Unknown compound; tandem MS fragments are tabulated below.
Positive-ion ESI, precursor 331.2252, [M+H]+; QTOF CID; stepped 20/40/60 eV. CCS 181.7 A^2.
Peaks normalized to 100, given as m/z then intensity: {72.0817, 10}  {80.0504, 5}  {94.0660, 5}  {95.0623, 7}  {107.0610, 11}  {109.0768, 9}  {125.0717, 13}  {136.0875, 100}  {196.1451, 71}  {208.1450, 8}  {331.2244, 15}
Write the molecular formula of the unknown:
C17H26N6O
Canonical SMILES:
CCN1CCOC(CNc2ncc(C)c(C)n2)C1c1cnn(C)c1
